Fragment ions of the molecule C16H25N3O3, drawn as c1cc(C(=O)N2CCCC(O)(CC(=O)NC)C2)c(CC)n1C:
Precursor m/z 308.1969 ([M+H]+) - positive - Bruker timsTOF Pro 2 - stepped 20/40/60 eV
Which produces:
93.058:10 108.082:6 121.053:7 136.077:100 155.119:5 308.197:3
